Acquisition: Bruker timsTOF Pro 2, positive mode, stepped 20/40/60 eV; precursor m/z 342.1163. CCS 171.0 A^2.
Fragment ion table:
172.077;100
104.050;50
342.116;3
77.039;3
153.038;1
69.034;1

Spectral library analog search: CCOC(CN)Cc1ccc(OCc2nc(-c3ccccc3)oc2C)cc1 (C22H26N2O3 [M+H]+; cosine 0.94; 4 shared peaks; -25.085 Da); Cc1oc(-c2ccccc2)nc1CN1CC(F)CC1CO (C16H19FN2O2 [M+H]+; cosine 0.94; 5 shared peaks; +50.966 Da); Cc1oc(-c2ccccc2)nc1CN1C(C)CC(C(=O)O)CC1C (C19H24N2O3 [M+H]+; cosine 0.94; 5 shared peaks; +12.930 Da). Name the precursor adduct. [M+H]+. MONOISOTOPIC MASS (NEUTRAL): 341.1086. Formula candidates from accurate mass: C19H19NO3S (+1.3 ppm), C19H17ClFN3 (-1.4 ppm), C9H20FN7O2S2 (-4.0 ppm); 70 CHNOPSFCl formulas within 10 ppm. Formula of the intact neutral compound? C19H19NO3S. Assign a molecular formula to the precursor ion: C19H20NO3S+. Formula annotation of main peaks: 172.077 C11H10NO+; 77.039 C6H5+. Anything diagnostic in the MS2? 77.039 = phenyl. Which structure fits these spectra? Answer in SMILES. COc1cccc(CS(=O)Cc2nc(-c3ccccc3)oc2C)c1. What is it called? 4-{[(3-methoxyphenyl)methanesulfinyl]methyl}-5-methyl-2-phenyl-1,3-oxazole.
